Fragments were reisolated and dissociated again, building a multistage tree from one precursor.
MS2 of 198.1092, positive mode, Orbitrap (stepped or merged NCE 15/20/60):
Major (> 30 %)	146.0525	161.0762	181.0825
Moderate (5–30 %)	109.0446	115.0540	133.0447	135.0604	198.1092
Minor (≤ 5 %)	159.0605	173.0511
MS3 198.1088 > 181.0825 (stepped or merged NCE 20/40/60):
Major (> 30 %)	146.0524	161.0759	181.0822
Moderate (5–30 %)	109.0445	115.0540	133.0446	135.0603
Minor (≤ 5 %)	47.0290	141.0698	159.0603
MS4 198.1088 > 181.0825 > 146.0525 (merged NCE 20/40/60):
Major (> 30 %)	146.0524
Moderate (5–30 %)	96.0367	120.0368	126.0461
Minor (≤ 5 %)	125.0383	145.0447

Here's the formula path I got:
C11H14F2N+ -(H3N)-> C11H11F2+ -(CH4F)-> C10H7F+
Question: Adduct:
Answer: [M+H]+
Question: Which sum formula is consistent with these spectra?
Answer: C11H13F2N
Question: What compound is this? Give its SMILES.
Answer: NCC(=CF)CCc1ccc(F)cc1
Question: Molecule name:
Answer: Mofegiline
